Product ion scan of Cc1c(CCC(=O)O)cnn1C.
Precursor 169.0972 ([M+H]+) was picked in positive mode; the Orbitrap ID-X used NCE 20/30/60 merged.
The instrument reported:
<peaks>
42.034 2.5
56.049 21.8
68.049 4.5
82.065 5.0
109.076 100.0 "C6H9N2+"
123.091 2.3 "C7H11N2+"
169.097 61.6 "C8H13N2O2+"
</peaks>
